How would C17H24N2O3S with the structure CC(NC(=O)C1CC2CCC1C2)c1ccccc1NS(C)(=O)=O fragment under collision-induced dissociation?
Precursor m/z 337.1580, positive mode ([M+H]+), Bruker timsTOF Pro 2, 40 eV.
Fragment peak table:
95.0861 37
118.0657 11
119.0734 100
123.0812 3
140.1078 7
198.0596 5
